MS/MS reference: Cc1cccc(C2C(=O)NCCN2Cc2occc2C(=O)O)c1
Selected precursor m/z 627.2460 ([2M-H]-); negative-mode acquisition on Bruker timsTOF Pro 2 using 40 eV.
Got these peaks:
81.034  9 <C5H5O->
124.018  5
124.040  3 <C6H6NO2->
125.024  24 <C6H5O3->
187.088  24 <C11H11N2O->
269.129  12 <C16H17N2O2->
313.119  100 <C17H17N2O4->
CCS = 270.0
